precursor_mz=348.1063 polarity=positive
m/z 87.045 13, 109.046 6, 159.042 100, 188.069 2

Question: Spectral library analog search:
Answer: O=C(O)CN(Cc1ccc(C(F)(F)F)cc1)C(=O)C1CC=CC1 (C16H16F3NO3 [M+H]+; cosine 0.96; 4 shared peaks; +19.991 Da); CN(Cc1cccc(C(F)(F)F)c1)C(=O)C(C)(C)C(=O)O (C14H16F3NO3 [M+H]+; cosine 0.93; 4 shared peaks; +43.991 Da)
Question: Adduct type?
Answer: [M+H]+
Question: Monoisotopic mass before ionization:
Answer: 347.0981
Question: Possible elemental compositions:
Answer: C15H16F3NO5 (+2.8 ppm), C18H15F2NO4 (+6.1 ppm), C12H17N3O9 (+7.3 ppm), C13H16ClF2N5O2 (+8.5 ppm); 84 CHNOPSFCl formulas within 10 ppm
Question: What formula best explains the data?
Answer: C15H16F3NO5
Question: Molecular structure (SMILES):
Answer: O=C(O)CN(Cc1ccc(C(F)(F)F)cc1)C(=O)C1COCCO1
Question: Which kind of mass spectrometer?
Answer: Bruker timsTOF Pro 2
Question: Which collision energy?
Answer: 40 eV
Question: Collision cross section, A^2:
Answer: 174.6
